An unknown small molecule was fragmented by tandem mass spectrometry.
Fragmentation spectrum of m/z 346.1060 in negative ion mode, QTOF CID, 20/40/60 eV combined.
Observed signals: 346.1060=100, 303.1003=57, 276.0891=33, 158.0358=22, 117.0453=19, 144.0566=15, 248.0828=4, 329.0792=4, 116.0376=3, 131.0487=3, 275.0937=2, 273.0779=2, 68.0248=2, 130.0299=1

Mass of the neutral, [M-H]- basis: 346.1060 + 1.0073 = 347.1133 Da
Considering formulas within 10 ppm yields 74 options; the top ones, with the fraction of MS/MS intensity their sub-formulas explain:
C17H13N7O2 +0.6 ppm, 99%
C13H18FN3O7 +1.1 ppm, 84%
C14H22FN3O2S2 -1.4 ppm, 86%
C17H21N3OS2 +1.9 ppm, 97%
C14H14FN7O3 -2.7 ppm, 99%
Rather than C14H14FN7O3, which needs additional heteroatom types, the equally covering C17H13N7O2 is selected (+0.6 ppm, RDBE 15).
Annotated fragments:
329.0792 C17H9N6O2-, loss of ammonia (H3N)
303.1003 C16H11N6O-, loss of isocyanic acid (CHNO)
248.0828 C15H10N3O-, loss of C2H2N4O
158.0358 C8H4N3O-, loss of C9H8N4O
144.0566 C8H6N3-, loss of C9H6N4O2
117.0453 C7H5N2-, loss of C10H7N5O2
116.0376 C7H4N2-, loss of C10H8N5O2
Which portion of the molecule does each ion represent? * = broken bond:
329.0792 *C(=O)c1n[nH]c2ccc(NC(=O)c3ccc(-n4cnnc4)cc3)cc12
303.1003 *c1n[nH]c2ccc(NC(=O)c3ccc(-n4cnnc4)cc3)cc12
158.0358 *c1ccc2[nH]nc(C(N)=O)c2c1
144.0566 *c1ccc(-n2cnnc2)cc1
Structure: n1(-c2ccc(C(=O)Nc3ccc4[nH]nc(C(N)=O)c4c3)cc2)cnnc1 (C17H13N7O2).
